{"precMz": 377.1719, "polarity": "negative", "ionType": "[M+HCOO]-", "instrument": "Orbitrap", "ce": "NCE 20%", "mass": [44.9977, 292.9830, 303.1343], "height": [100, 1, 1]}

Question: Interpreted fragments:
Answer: 44.9977 CHO2-
Question: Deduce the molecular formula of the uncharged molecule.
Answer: C18H24N2O4
Question: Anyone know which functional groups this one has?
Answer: amide, benzene ring, piperidine
Question: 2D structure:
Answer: C(C)(=O)N1CCC(CNC(=O)CCc2cccc3c2OCO3)CC1
